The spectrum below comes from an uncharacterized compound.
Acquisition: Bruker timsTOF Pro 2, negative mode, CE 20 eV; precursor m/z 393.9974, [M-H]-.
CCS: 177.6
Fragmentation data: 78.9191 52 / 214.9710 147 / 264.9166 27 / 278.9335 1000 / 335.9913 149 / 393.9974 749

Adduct [M-H]- -> M = 393.9974 + 1.0073 = 395.0047 Da
Elemental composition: C13H18BrNO6S, +2.2 ppm, RDBE 5.
Fragment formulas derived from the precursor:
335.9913 C11H15BrNO4S-, loss of C2H2O2
278.9335 C8H8BrO4S-, loss of C5H9NO2
214.9710 C8H8BrO2-, loss of C5H9NO4S
78.9191 Br-, loss of C13H17NO6S; bromide
Rough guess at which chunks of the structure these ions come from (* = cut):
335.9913 *N(C(C)C)S(=O)(=O)c1cc(OC)c(Br)cc1OC
278.9335 *S(=O)(=O)c1cc(OC)c(Br)cc1OC
214.9710 *c1cc(OC)c(Br)cc1OC
Identified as c1(S(=O)(=O)N(CC(=O)O)C(C)C)cc(OC)c(Br)cc1OC (molecular formula C13H18BrNO6S).
